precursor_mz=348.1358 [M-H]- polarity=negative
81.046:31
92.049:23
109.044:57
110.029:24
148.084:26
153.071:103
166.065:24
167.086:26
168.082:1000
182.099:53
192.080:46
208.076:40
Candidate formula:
C20H19N3O3
What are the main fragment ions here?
208.076 C14H10NO-; 182.099 C13H12N-; 168.082 C12H10N-; 153.071 C12H9-; 81.046 C4H5N2-
Proposed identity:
N'-{[1,1'-biphenyl]-4-yl}-N-(3,5-dimethyl-1,2-oxazol-4-yl)-N-methylethanediamide
Putative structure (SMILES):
n1oc(C)c(N(C)C(=O)C(=O)Nc2ccc(-c3ccccc3)cc2)c1C
Instrument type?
Bruker timsTOF Pro 2
Energy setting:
60 eV
CCS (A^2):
190.0
